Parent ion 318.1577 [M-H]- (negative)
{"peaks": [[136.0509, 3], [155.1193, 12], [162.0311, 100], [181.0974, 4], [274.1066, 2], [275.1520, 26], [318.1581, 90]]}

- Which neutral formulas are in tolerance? C15H21N5O3 (+1.7 ppm), C12H25ClF3N3O (+3.6 ppm), C10H21F4N5O2 (+5.8 ppm); 20 CHNOPSFCl formulas within 10 ppm
- Predicted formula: C15H21N5O3
- Assigned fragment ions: 275.1520 C14H19N4O2-, 181.0974 C9H13N2O2-, 162.0311 C7H4N3O2-, 155.1193 C8H15N2O-, 136.0509 C6H6N3O-
- SMILES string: CC(C)CC1C(=O)NCCN1C(=O)Nc1cccc(C(N)=O)n1
- Instrument: Bruker timsTOF Pro 2
- Collision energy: 20 eV
- Collision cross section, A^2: 180.4
